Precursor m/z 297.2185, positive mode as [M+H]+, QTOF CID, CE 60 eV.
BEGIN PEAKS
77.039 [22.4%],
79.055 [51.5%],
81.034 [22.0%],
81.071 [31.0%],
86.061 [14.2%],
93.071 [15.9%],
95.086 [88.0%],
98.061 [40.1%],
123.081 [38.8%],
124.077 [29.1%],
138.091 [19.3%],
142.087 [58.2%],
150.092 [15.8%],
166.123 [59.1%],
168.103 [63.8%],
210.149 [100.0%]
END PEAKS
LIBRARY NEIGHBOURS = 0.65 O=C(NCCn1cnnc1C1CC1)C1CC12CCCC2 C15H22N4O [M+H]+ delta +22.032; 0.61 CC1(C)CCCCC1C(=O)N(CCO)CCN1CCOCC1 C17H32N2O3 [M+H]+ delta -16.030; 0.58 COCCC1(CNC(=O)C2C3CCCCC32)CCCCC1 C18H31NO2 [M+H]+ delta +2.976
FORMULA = C16H28N2O3
FRAGMENTS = 210.149 C12H20NO2+, 168.103 C9H14NO2+, 166.123 C10H16NO+, 142.087 C7H12NO2+, 95.086 C7H11+
NEUTRAL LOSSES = C4H9NO (morpholine) to 210.149
RDBE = 4
SMILES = O=C(C1C2CCCCC21)N(CCO)CCN1CCOCC1
